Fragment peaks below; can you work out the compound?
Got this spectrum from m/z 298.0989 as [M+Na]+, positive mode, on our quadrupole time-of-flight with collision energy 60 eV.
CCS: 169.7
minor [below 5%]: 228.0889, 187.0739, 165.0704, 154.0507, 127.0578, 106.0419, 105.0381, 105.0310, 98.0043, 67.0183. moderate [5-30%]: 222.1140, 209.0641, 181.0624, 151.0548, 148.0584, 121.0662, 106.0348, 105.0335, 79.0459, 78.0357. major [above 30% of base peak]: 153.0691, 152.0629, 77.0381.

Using [M+Na]+, the arithmetic 298.0989 - 22.9892 gives 275.1097 Da for M.
Formula: C14H17N3OS, +1.6 ppm, RDBE 8 (one of 25 candidates at 10 ppm).
Reading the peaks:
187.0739 C10H9N3O+, loss of C4H8NaS
77.0381 C6H5+, loss of C8H12N3NaOS; phenyl
Everything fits C=C(C)CSc1n[nH]c(=O)n1CCc1ccccc1, a C14H17N3OS molecule.
